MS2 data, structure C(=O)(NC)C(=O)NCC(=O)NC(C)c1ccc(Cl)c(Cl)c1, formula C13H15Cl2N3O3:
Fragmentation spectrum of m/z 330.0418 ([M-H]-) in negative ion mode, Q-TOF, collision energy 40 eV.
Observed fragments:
LOW ABUNDANCE, up to 5% at m/z 73.042 [C2H5N2O-], 98.013, 99.018, 113.036 [C4H5N2O2-], 115.052 [C4H7N2O2-], 134.072, 173.070, 216.004.
LESS ABUNDANT, 5 to 30% at m/z 87.056 [C3H7N2O-], 97.042 [C4H5N2O-], 213.982, 213.987, 271.004 [C11H9Cl2N2O2-].
ABUNDANT, over 30% at m/z 99.057 [C4H7N2O-], 144.962 [C6H3Cl2-], 230.001, 245.026 [C10H11Cl2N2O-].
Ion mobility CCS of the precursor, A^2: 179.1
